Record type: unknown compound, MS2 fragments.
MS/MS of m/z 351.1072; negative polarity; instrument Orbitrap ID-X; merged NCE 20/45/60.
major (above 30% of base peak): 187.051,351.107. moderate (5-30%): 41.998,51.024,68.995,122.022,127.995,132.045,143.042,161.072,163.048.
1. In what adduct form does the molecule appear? [M-H]-
2. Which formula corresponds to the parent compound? C16H15F3N4O2
3. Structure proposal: N1CCc2ccc(NC(=O)c3cn(CC(F)(F)F)nc3C)cc2C1=O
